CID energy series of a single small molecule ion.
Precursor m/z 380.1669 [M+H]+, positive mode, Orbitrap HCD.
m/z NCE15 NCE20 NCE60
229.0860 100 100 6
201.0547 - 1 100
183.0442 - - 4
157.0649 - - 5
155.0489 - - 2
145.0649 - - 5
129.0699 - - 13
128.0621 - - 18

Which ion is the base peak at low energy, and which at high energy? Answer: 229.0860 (C14H13O3+) and 201.0547 (C12H9O3+), respectively.
Which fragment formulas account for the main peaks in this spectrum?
229.0860 C14H13O3+, 201.0547 C12H9O3+, 129.0699 C10H9+, 128.0621 C10H8+
Deduce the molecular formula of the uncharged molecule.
C20H23F2NO4
Identify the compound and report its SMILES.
CCOC(=O)c1ccc(-c2ccc(CN3CCC(O)(C(F)F)CC3)o2)cc1
